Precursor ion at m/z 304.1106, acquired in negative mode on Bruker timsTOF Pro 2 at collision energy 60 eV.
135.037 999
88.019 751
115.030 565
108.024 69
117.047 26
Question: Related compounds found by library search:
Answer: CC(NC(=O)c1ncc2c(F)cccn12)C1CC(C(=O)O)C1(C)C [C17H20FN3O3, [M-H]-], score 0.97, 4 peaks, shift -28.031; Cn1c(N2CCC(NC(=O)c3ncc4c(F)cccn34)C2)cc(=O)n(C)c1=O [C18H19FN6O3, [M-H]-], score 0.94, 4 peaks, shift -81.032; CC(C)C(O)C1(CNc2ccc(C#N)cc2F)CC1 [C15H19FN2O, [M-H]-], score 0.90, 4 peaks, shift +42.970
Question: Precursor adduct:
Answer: [M-H]-
Question: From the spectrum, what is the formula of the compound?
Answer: C15H16FN3O3
Question: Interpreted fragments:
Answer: 135.037 C7H4FN2-, 115.030 C7H3N2-
Question: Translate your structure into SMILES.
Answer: O=C(O)CC1CCN(C(=O)c2ncc3c(F)cccn23)CC1
